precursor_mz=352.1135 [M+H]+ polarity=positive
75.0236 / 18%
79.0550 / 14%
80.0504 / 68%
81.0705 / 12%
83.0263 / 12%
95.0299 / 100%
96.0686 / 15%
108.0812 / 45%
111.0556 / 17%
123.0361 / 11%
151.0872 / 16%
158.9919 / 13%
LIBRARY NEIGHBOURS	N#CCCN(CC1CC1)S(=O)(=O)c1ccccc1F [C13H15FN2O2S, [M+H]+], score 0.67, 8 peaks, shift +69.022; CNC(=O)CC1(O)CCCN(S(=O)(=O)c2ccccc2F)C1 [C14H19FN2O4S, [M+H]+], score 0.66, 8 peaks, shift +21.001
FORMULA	C16H18FN3O3S
FRAGMENTS	111.0556 C5H7N2O+, 108.0812 C7H10N+, 95.0299 C6H4F+
SMILES	C1N(S(=O)(=O)c2ccccc2F)CC2CCCC12c1nc(C)no1
INSTRUMENT	Bruker timsTOF Pro 2
COLLISION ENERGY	60 eV
CCS	171.6
